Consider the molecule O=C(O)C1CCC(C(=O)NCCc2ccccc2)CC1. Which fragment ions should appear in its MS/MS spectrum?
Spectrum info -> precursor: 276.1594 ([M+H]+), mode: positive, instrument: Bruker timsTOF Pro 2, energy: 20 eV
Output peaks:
BIG PEAKS (above 30% of base peak): m/z 105.071 [C8H9+] 122.097 [C8H12N+] 127.076 [C7H11O2+] 276.160 [C16H22NO3+]
MID-SIZE PEAKS (5-30%): m/z 81.070 [C6H9+] 109.066 [C7H9O+]
SMALL PEAKS (below 5%): m/z 79.055 [C6H7+] 258.150 [C16H20NO2+]
